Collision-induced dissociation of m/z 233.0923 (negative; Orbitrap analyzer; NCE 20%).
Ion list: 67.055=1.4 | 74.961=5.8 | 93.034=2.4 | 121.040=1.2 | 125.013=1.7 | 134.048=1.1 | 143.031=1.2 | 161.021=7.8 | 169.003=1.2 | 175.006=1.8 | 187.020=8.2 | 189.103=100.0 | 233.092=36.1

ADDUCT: [M-H]-
FORMULA: C12H14N2O3
SMILES: O=C(O)C1CCCN(C(=O)c2ccncc2)C1
NAME: 1-Isonicotinoyl-3-piperidinecarboxylic acid
